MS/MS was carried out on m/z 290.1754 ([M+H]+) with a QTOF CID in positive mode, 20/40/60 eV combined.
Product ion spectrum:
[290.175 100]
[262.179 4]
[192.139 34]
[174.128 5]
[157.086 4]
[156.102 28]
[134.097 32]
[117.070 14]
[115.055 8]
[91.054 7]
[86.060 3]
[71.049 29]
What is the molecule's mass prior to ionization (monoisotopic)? 289.1678
Elemental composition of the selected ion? C17H24NO3+
Exercise: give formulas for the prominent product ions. 192.139 C12H18NO+; 156.102 C8H14NO2+; 134.097 C9H12N+; 117.070 C9H9+; 71.049 C4H7O+
Going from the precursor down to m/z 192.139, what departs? C5H6O2
MolecularFormula: C17H23NO3
Compound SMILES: O=C(C1CCCO1)N1C(C)COC(c2ccccc2)C1C
